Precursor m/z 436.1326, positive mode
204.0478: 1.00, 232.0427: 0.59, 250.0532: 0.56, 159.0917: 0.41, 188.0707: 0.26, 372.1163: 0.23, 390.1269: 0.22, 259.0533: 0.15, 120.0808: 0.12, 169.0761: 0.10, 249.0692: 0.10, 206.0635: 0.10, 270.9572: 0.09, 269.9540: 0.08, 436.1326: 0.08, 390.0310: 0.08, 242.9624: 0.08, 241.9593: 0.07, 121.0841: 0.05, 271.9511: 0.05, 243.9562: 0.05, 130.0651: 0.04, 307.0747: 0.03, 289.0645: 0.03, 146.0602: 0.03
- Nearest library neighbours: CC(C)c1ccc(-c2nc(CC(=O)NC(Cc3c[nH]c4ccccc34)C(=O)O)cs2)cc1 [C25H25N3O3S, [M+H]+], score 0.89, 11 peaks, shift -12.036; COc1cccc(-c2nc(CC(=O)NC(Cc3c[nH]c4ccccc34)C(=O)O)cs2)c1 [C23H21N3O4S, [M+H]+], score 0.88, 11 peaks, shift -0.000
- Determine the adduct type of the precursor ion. [M+H]+
- Which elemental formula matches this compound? C23H21N3O4S
- SMILES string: COc1ccc(-c2nc(CC(=O)NC(Cc3c[nH]c4ccccc34)C(=O)O)cs2)cc1
- Instrument: Orbitrap ID-X
- CE: 30% (normalized)
